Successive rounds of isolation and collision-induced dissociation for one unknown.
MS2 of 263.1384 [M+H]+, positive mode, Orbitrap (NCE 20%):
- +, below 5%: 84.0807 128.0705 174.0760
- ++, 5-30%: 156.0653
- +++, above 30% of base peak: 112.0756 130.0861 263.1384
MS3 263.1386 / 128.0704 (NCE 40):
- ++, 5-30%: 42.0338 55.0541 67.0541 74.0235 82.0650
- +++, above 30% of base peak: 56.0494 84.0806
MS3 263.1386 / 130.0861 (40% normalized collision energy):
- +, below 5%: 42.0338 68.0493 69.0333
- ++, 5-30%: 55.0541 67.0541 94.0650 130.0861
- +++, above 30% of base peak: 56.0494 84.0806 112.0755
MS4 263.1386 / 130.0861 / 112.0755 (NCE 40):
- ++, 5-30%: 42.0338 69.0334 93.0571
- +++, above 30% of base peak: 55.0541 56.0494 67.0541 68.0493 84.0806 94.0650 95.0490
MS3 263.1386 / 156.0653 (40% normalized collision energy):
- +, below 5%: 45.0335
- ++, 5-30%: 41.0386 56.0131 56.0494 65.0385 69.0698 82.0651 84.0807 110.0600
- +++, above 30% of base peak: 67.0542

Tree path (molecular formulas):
C14H19N2O3+, minus C8H9NO gives C6H10NO2+
C14H19N2O3+, minus C8H7NO gives C6H12NO2+, minus H2O gives C6H10NO+
C14H19N2O3+, minus C7H9N gives C7H10NO3+
1. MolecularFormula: C14H18N2O3
2. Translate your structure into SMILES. O=C(Nc1cccc(C)c1)N1CCC(C(=O)O)CC1
